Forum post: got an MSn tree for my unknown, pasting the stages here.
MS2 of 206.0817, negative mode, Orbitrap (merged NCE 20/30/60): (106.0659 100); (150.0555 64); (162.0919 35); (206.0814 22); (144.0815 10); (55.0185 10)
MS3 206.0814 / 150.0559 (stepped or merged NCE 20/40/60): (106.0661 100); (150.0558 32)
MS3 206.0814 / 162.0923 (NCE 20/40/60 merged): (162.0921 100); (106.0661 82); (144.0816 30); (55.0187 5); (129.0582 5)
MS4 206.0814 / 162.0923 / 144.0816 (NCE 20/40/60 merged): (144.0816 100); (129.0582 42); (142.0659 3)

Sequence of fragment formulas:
C11H12NO3-, minus C3H4O gives C8H8NO2-
C11H12NO3-, minus CO2 gives C10H12NO-, minus H2O gives C10H10N-
Question: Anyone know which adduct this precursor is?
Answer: [M-H]-
Question: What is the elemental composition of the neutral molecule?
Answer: C11H13NO3
Question: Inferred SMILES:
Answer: CCC(=O)Nc1c(C)cccc1C(=O)O
